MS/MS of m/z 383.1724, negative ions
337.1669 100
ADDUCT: [M+HCOO]-
CANDIDATE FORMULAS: C19H22N4O2 (-0.2 ppm), C10H24FN8O2P (-0.6 ppm), C11H24ClFN8O (-1.1 ppm), C14H22F4N4O (+3.6 ppm); 19 CHNOPSFCl formulas within 5 ppm
FORMULA: C19H22N4O2
SMILES: O=C(NC(CO)Cc1c[nH]c2ccccc12)C1CCc2nccn2C1
INSTRUMENT: Orbitrap ID-X
COLLISION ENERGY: NCE 20%
